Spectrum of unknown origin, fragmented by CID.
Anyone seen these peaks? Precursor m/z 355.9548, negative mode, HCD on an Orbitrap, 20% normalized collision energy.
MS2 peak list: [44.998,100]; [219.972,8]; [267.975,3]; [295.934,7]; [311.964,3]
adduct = [M+HCOO]-
neutral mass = 310.9575
precursor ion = C14H8Cl2NO4S-
fragments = 295.934 C12H4Cl2NO2S-
formula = C13H7Cl2NO2S
rdbe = 10
groups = nitrile; thioether; benzene ring; aryl chloride
smiles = CSc1cc(-c2ccc(Cl)c(Cl)c2)oc(=O)c1C#N
